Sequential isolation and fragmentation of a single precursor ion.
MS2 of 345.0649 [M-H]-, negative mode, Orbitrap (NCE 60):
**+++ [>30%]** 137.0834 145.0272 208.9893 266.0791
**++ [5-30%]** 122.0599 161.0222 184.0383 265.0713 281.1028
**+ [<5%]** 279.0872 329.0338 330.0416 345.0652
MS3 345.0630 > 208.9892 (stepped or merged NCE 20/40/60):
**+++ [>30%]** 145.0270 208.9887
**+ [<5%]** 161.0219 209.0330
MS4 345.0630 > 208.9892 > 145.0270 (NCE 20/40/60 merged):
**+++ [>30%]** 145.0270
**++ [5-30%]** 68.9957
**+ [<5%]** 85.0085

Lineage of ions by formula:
C13H12F3N4O2S- -(C6H8N4)-> C7H4F3O2S- -(O2S)-> C7H4F3-
Formula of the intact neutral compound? C13H13F3N4O2S. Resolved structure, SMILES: CN(C)c1ncc(NS(=O)(=O)c2cccc(C(F)(F)F)c2)cn1.
